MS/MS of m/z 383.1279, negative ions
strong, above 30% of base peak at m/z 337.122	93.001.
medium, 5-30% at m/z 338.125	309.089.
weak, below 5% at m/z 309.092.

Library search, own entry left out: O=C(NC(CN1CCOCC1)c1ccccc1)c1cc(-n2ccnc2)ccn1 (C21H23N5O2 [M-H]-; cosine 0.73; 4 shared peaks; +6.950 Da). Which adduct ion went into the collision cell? [M+HCOO]-. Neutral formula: C16H22N2O4S. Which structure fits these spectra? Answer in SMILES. CCS(=O)(=O)CCNC(=O)c1ccc(N2CCCCC2=O)cc1. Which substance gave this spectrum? N-[2-(ethanesulfonyl)ethyl]-4-(2-oxopiperidin-1-yl)benzamide. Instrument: Bruker timsTOF Pro 2. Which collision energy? 20/40 eV combined. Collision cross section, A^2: 199.4.
